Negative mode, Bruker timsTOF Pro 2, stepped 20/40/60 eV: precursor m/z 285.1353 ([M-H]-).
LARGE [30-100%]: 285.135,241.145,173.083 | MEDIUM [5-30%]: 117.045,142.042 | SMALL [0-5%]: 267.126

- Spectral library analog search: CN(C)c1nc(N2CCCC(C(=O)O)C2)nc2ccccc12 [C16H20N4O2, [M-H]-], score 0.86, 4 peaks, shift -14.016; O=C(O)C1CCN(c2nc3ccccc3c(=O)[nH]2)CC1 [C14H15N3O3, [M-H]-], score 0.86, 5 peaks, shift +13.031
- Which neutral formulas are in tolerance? C15H18N4O2 (-1.4 ppm), C12H19FN4O3 (-5.4 ppm), C9H23ClN4O4 (+6.3 ppm), C14H23ClN2O2 (-7.8 ppm), C11H14N10 (+8.0 ppm); 23 CHNOPSFCl formulas within 10 ppm
- Molecular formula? C15H18N4O2
- Fragmentation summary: 267.126 C15H15N4O-; 241.145 C14H17N4-; 173.083 C9H9N4-; 142.042 C8H4N3-
- Any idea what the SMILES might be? CNc1nc(N2CCCC(C(=O)O)C2)nc2ccccc12
